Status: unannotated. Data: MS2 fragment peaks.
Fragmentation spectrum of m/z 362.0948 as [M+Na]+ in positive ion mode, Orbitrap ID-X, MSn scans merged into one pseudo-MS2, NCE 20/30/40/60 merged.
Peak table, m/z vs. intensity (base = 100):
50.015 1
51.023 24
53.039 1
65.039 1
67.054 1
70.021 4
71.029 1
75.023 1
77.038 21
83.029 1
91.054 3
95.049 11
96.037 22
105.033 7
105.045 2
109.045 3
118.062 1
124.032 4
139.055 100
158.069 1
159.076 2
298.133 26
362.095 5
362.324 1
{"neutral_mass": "339.1053", "precursor_ion": "C15H18FN3NaO3S+", "fragments": "124.032 C7H5FO+, 105.033 C7H5O+, 96.037 C6H5F+, 77.038 C6H5+", "diagnostic_ions": "109.045 = fluorobenzyl; 91.054 = benzyl/tropylium; 77.038 = phenyl", "formula": "C15H18FN3O3S", "rdbe": "8", "groups": "sulfone; methoxy; benzene ring; aryl fluoride", "smiles": "COc1ccc(CS(=O)(=O)c2nnc3n2CCCCC3)cc1F"}
